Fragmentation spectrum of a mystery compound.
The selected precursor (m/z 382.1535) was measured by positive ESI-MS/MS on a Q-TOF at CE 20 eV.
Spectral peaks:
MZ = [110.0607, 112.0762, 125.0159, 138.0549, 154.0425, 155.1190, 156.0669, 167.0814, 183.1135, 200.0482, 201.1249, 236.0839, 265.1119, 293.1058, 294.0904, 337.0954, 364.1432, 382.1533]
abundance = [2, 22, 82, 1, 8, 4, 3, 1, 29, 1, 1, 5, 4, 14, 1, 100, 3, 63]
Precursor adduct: [M+H]+. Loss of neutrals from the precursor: C2H7N (dimethylamine or ethylamine) to 337.0954. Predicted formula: C18H24ClN3O4. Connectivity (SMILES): N(CC(=O)O)(Cc1ccc(Cl)cc1)C(=O)C1CCN(C(=O)N(C)C)CC1.
